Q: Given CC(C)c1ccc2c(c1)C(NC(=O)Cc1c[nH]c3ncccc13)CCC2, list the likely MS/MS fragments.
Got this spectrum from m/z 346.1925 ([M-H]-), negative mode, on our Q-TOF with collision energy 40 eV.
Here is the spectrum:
MAJOR (above 30% of base peak): 129.0464 [C8H5N2-]	131.0620 [C8H7N2-]	346.1930 [C22H24N3O-]. MODERATE (5-30%): 174.0679 [C9H8N3O-]. MINOR (below 5%): 117.0462 [C7H5N2-].
Ion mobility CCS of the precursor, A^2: 186.5
